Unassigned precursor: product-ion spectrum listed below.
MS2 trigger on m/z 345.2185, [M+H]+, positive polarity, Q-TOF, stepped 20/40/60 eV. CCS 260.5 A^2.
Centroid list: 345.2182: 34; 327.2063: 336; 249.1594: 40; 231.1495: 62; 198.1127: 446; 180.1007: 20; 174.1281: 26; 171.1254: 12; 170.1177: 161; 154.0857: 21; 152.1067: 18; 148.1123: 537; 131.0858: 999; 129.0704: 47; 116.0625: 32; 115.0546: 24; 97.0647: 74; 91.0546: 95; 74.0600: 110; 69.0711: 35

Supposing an [M+H]+ ion, M works out to 345.2185 - 1.0073 = 344.2112 Da.
Candidate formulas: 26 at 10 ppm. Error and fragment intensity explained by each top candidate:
C20H28N2O3 +3.6 ppm, 98%
C14H29N6O2P +6.6 ppm, 95%
C13H25FN8O2 +8.1 ppm, 82%
Top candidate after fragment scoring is C20H28N2O3 at +3.6 ppm with RDBE 8.
Annotated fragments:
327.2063 C20H27N2O2+, loss of water (H2O)
231.1495 C14H19N2O+, loss of C6H10O2
198.1127 C10H16NO3+, loss of C10H13N
170.1177 C9H16NO2+, loss of C11H13NO
148.1123 C10H14N+, loss of C10H15NO3
131.0858 C10H11+, loss of C10H18N2O3
97.0647 C6H9O+, loss of C14H20N2O2
91.0546 C7H7+, loss of C13H22N2O3; benzyl/tropylium
74.0600 C3H8NO+, loss of C17H21NO2
Candidate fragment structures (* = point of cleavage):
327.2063 *C(C)C(NC(=O)C1CCCC1)C(=O)NCC1CCc2ccccc21
231.1495 *NC(C(=O)NCC1CCc2ccccc21)C(*)C
198.1127 *C(=O)C(NC(=O)C1CCCC1)C(C)O
170.1177 *C(NC(=O)C1CCCC1)C(C)O
Output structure CC(O)C(NC(=O)C1CCCC1)C(=O)NCC1CCc2ccccc21, formula C20H28N2O3.
